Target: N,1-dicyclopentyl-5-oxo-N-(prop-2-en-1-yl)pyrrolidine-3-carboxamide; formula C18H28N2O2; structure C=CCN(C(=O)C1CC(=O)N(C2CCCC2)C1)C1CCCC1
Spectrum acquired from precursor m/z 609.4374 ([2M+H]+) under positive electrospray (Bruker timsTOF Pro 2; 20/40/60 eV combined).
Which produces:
abundant, >30%: [305.2226 [C18H29N2O2+]]
less abundant, 5-30%: [98.0965 [C6H12N+], 208.1337 [C12H18NO2+], 237.1602 [C13H21N2O2+], 140.0710 [C7H10NO2+], 169.0980 [C8H13N2O2+]]
low abundance, <5%: [126.1280 [C8H16N+]]
Collision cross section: 256.3
